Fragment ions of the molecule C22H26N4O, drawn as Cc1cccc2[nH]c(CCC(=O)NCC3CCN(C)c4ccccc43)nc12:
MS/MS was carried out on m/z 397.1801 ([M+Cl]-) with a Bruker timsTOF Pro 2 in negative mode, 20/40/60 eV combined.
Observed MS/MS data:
peak 361.203 / 100
peak 185.072 / 19
peak 157.077 / 17
peak 202.098 / 11
peak 184.088 / 4
